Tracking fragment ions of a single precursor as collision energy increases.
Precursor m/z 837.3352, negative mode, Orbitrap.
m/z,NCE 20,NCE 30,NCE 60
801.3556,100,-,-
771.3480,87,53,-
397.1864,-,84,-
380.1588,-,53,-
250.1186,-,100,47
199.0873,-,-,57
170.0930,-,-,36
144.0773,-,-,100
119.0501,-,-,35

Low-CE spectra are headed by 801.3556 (C40H49N8O10-); high-CE spectra are headed by 144.0773 (C5H10N3O2-).
Q: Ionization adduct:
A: [M+Cl]-
Q: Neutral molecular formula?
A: C40H50N8O10
Q: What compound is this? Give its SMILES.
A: CC(NC(=O)C(N)Cc1ccc(O)cc1)C(=O)NC(Cc1ccccc1)C(=O)NCC(=O)NC(Cc1ccc(O)cc1)C(=O)N1CCCC1C(=O)NC(CO)C(N)=O
Q: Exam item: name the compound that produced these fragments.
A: Dermorphin
Q: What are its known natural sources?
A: Agalychnis callidryas
